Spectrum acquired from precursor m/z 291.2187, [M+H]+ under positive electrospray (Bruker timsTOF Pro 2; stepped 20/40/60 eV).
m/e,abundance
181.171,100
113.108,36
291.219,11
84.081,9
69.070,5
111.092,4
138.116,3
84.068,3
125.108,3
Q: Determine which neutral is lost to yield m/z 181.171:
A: C5H6N2O
Q: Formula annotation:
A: C16H26N4O
Q: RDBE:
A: 6
Q: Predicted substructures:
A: tertiary amine, piperazine, prenyl
Q: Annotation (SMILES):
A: C(CN1CCN(C(C)c2nc(C3CC3)no2)CC1)=C(C)C
